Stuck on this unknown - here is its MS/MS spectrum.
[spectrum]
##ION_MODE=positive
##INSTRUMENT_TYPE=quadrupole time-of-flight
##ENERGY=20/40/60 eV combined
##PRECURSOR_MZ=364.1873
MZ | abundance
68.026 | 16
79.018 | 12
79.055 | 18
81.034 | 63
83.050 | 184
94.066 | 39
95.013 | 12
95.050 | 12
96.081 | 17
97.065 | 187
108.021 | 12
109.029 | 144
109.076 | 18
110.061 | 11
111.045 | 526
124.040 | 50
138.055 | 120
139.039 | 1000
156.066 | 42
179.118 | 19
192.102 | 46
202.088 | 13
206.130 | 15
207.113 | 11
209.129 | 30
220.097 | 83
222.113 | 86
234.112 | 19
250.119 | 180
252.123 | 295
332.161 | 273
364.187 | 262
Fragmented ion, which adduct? [M+H]+
What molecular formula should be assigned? C18H25N3O5
Proposed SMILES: COCc1ccc(C(=O)NC(c2nc(C(C)C)no2)C2CCOCC2)o1
